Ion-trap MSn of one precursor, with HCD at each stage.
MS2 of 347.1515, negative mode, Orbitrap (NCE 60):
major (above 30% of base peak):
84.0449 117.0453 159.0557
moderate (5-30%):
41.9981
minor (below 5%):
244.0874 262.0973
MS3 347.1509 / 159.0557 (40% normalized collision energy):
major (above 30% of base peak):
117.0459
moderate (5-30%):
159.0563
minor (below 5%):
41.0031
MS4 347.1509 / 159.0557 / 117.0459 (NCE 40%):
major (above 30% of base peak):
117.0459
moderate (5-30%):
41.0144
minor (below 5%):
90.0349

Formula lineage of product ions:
C20H19N4O2-, minus C11H12N2O gives C9H7N2O-, minus C2H2O gives C7H5N2-
1. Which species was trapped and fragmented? [M-H]-
2. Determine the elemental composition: C20H20N4O2
3. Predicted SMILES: O=C(NC(CN1CCCC1=O)c1ccccc1)c1cccc2cn[nH]c12
